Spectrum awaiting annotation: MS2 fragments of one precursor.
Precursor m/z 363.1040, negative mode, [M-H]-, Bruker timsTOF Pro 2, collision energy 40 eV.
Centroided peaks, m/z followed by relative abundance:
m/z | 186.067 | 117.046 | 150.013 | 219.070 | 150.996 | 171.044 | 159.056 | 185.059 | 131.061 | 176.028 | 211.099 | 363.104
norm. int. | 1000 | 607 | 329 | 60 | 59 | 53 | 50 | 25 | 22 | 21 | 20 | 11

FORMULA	C18H16N6OS
SMILES	c1csc2c(N3CCN(C(=O)c4ccc5cc[nH]c5n4)CC3)ncnc12
